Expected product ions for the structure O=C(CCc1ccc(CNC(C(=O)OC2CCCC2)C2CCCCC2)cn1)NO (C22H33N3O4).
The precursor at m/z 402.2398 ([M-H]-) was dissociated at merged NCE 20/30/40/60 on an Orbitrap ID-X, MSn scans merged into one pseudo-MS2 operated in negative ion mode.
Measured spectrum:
Peak m/z  Abundance
156.1028  1.000
402.2380  0.670
334.1759  0.232
316.1650  0.212
141.0918  0.206
179.0820  0.114
41.9982  0.108
83.0498  0.061
319.1632  0.044
